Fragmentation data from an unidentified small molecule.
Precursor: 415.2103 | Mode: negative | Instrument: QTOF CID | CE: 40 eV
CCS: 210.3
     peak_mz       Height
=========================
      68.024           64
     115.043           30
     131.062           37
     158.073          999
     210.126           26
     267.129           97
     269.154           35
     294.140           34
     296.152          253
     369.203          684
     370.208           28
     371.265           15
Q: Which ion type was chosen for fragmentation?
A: [M+HCOO]-
Q: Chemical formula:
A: C19H26N6O2
Q: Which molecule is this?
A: N-{1-[(dimethylcarbamoyl)methyl]piperidin-4-yl}-3-methyl-4-(1H-1,2,4-triazol-1-yl)benzamide
Q: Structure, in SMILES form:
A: Cc1cc(C(=O)NC2CCN(CC(=O)N(C)C)CC2)ccc1-n1cncn1
